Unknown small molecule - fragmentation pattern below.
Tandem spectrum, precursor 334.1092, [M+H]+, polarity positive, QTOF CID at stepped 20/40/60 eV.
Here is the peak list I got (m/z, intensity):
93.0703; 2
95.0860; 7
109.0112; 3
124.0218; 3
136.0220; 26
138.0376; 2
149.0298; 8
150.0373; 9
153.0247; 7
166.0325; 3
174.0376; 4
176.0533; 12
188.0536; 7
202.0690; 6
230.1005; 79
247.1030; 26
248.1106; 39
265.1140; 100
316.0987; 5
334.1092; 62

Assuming [M+H]+, subtracting the adduct gives 334.1092 - 1.0073 = 333.1019 Da for the neutral.
70 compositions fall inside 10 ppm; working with C15H18F3NO2S (+2.7 ppm; RDBE 6).
Working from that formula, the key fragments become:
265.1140 C14H19NO2S+, loss of CF3
248.1106 C14H18NOS+, loss of CHF3O
247.1030 C14H17NOS+, loss of CH2F3O
176.0533 C10H10NS+, loss of C5H9F3O2
150.0373 C8H8NS+, loss of C7H11F3O2
149.0298 C8H7NS+, loss of C7H12F3O2
136.0220 C7H6NS+, loss of C8H13F3O2
Assign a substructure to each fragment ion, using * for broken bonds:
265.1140 *S(=O)c1ccccc1N1CC2CCC(O)CC2C1
248.1106 *C1CCC2CN(c3ccccc3S(*)=O)CC2C1
247.1030 *C1CCC2CN(c3ccccc3S(*)=O)CC2C1
It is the C15H18F3NO2S compound drawn as O=S(c1ccccc1N1CC2CCC(O)CC2C1)C(F)(F)F.
